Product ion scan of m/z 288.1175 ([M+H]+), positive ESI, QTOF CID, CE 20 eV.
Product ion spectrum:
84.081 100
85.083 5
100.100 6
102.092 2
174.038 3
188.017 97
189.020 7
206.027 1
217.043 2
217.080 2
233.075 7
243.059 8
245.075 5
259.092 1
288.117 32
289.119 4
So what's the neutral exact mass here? 287.1092. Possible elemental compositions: C12H15F6N (-2.2 ppm), C15H17N3OS (+3.4 ppm), C9H17ClF3N5 (-7.8 ppm), C17H18ClNO (+8.8 ppm); 30 CHNOPSFCl formulas within 10 ppm. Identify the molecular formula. C15H17N3OS. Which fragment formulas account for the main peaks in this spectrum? 243.059 C13H11N2OS+; 233.075 C12H13N2OS+; 188.017 C10H6NOS+; 100.100 C5H12N2+; 84.081 C5H10N+. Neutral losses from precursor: C2H7N (dimethylamine or ethylamine) to 243.059. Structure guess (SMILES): CN(C)C1CN(C(=O)c2ncsc2-c2ccccc2)C1. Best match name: N,N-dimethyl-1-(5-phenyl-1,3-thiazole-4-carbonyl)azetidin-3-amine.
